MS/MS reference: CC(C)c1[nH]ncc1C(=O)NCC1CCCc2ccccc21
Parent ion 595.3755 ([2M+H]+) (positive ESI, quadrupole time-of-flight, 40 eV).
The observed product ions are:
# peak_mz,I
137.072,31
145.102,10
162.129,2
298.192,100
Ion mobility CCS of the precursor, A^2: 245.7
